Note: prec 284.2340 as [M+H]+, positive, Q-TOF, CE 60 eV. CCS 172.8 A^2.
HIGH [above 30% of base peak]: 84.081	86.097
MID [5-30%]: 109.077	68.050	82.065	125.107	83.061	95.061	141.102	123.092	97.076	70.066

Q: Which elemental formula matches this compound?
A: C15H29N3O2
Q: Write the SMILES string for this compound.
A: COCCN1C(C)CN(C(=O)CN(C)C2CC2)CC1C
